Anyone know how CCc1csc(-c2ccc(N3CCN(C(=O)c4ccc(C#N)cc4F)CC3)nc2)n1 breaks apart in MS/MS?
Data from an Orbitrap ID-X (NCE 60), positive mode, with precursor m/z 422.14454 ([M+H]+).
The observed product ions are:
	148.01897,"100" [C8H3FNO+]
	191.06167,"12" [C10H8FN2O+]
	204.05882,"3" [C10H10N3S+]
	205.06663,"12" [C10H11N3S+]
	206.07424,"8" [C10H12N3S+]
	217.07532,"3"
	218.07450,"11" [C11H12N3S+]
	219.08237,"2" [C11H13N3S+]
	230.07435,"6" [C12H12N3S+]
	232.09008,"27" [C12H14N3S+]
	244.08983,"3" [C13H14N3S+]
